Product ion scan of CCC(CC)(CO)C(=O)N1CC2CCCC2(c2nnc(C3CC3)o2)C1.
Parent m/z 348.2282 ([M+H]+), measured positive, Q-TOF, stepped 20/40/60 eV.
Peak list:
mass/charge,height,Ion
101.097,0.02,C6H13O+
110.097,0.04,C7H12N+
135.093,0.02,C8H11N2+
152.119,0.05,C8H14N3+
177.103,0.09,C10H13N2O+
191.119,0.07,C11H15N2O+
220.145,1.00,C12H18N3O+
348.229,0.15,C19H30N3O3+
